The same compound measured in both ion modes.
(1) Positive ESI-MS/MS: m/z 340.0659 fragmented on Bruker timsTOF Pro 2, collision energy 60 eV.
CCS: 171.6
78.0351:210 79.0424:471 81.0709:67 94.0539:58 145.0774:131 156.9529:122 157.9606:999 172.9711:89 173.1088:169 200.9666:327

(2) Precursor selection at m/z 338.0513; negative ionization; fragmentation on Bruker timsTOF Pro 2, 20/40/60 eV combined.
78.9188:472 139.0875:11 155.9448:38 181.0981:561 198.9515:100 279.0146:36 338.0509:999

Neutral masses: 339.0586 from 340.0659 as [M+H]+, 339.0586 from 338.0513 as [M-H]-.
Q: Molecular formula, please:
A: C14H18BrN3O2
Q: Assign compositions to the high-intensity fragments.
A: from the [M-H]- precursor, 279.0146 C12H12BrN2O-, 198.9515 C6H4BrN2O-, 181.0981 C9H13N2O2-, 155.9448 C5H3BrN-, 78.9188 Br-
Q: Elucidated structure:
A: NC(=O)CC1(NC(=O)c2ccncc2Br)CCCCC1
